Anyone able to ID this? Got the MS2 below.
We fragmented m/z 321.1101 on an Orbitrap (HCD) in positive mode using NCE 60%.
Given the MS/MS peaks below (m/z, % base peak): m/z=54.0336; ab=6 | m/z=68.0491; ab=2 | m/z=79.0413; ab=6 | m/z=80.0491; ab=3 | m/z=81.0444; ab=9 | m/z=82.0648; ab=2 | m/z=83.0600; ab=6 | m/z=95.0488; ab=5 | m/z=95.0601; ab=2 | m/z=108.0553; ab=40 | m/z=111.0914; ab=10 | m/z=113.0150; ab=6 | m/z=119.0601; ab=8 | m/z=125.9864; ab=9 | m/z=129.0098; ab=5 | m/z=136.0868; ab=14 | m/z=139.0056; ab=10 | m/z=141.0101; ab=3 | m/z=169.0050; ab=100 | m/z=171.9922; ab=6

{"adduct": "[M+H]+", "formula": "C15H17ClN4O2", "groups": "amide; methoxy; benzene ring; pyrazole; aryl chloride", "smiles": "CCn1ncc(C=NNC(=O)c2cc(Cl)ccc2OC)c1C"}
